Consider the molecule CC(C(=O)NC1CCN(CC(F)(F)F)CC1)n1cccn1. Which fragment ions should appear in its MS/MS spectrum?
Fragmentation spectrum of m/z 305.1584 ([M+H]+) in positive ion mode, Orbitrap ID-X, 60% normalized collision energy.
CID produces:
55.054/100  67.054/18  83.073/11  95.060/83  110.021/44
112.036/31  138.052/45  164.068/17  166.084/62
